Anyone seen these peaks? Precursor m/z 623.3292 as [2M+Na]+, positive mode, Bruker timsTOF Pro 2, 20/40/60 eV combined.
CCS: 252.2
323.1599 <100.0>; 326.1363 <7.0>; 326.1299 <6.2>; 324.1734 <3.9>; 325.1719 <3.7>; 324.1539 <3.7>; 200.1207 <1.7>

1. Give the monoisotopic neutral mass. 300.1699
2. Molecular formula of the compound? C15H20N6O
3. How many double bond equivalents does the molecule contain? 9
